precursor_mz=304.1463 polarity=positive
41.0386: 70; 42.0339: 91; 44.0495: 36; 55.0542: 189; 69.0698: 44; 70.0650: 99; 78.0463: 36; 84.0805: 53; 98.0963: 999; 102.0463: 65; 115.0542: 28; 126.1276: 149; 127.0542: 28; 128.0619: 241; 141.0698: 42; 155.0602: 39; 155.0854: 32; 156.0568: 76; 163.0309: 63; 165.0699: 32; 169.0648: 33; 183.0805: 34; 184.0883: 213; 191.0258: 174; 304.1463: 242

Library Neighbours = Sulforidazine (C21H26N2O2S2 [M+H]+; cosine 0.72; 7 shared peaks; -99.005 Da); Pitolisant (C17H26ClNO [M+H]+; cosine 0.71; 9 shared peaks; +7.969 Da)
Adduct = [M+H]+
Neutral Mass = 303.1390
Candidate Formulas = C18H22ClNO (+0.1 ppm), C9H18FN9S (+0.1 ppm), C17H22NO2P (+0.7 ppm), C8H20ClF2N7O (+1.4 ppm), C13H22ClF4N (+4.4 ppm); 14 CHNOPSFCl formulas within 5 ppm
Formula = C18H22ClNO
Fragments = 191.0258 C11H8ClO+, 128.0619 C10H8+, 126.1276 C8H16N+, 98.0963 C6H12N+, 55.0542 C4H7+
Diagnostic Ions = 84.0805 = tetrahydropyridinium (piperidine type)
Groups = tertiary amine; benzene ring; piperidine; aryl chloride
Smiles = Clc1ccc(OCCCN2CCCCC2)c2ccccc12
Instrument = Orbitrap ID-X, MSn scans merged into one pseudo-MS2
Collision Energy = stepped or merged NCE 20/40/45/60
